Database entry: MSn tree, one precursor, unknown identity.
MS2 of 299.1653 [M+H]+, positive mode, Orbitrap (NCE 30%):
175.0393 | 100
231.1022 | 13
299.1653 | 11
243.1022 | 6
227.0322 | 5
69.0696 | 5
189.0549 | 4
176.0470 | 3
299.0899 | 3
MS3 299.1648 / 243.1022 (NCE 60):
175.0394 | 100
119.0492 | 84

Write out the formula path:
C19H23O3+, minus C4H8 gives C15H15O3+
{"formula": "C19H22O3", "name": "Ostruthin", "smiles": "CC(C)=CCCC(C)=CCc1cc2ccc(=O)oc2cc1O", "main_family": "Apiaceae"}
